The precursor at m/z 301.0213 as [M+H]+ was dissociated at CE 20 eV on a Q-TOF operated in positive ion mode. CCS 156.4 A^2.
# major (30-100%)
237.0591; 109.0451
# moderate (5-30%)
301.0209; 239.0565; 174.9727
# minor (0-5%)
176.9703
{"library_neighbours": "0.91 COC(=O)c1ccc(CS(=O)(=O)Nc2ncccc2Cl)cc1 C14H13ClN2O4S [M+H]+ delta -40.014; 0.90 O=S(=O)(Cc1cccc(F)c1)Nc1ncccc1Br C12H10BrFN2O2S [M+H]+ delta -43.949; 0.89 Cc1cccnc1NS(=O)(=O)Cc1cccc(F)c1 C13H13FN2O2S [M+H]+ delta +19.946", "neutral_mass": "300.0136", "candidate_formulas": "C13H8N4OS2 (+0.2 ppm), C12H10ClFN2O2S (+1.6 ppm), C9H10F2O7S (+8.3 ppm), C10H14Cl2O6 (-9.1 ppm); 77 CHNOPSFCl formulas within 10 ppm", "formula": "C12H10ClFN2O2S", "precursor_ion": "C12H11ClFN2O2S+", "fragments": "174.9727 C5H4ClN2OS+; 109.0451 C7H6F+", "rdbe": "8", "smiles": "O=S(=O)(Cc1cccc(F)c1)Nc1cc(Cl)ccn1", "name": "N-(4-chloropyridin-2-yl)-1-(3-fluorophenyl)methanesulfonamide"}
